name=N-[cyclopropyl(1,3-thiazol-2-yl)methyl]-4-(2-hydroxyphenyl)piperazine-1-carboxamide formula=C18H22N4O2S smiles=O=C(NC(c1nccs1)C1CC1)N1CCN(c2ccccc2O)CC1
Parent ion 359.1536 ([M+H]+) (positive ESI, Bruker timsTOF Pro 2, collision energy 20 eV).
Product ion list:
strong (>30%): 181.0436 [C8H9N2OS+] 179.1186 [C10H15N2O+] 138.0379 [C7H8NS+]
medium (5-30%): 359.1547 [C18H23N4O2S+]
weak (<5%): 136.0223 [C7H6NS+]
